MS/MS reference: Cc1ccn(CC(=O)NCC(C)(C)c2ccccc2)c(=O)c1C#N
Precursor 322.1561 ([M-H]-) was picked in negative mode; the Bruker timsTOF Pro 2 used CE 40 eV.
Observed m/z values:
89.015 (4) = C5HN2-
104.038 (8) = C6H4N2-
105.022 (3) = C6H3NO-
118.030 (8) = C7H4NO-
132.033 (100) = C7H4N2O-
145.041 (46) = C8H5N2O-
147.056 (10) = C8H7N2O-
173.036 (4) = C9H5N2O2-
202.063 (3) = C10H8N3O2-
322.158 (5) = C19H20N3O2-
CCS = 173.5
